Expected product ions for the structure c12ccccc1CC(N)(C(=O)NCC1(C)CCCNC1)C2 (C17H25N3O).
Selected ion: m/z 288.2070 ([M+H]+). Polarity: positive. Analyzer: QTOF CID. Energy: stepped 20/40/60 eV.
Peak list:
Strong (>30%): 132.081 [C9H10N+]; 288.208 [C17H26N3O+]. Medium (5-30%): 112.113 [C7H14N+]; 115.055 [C9H7+]; 117.058 [C8H7N+]; 129.139 [C7H17N2+]; 143.050 [C10H7O+]; 155.119 [C8H15N2O+].
Ion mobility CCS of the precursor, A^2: 173.7
